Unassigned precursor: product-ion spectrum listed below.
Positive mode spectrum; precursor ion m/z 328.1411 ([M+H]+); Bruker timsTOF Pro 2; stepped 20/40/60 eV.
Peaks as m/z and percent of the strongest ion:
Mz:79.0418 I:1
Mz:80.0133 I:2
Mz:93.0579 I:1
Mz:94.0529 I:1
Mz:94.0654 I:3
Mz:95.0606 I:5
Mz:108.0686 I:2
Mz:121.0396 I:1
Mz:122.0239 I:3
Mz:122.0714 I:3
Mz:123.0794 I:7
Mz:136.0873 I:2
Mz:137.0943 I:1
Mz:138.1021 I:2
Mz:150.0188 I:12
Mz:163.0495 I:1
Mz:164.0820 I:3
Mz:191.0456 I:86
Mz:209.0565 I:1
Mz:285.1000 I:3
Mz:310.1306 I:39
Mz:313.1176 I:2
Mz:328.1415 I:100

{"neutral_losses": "H2O (water) to 310.1306", "formula": "C16H17N5O3", "smiles": "Cc1oc2ncn(C)c(=O)c2c1C(=O)Nc1ccc(N(C)C)nc1"}
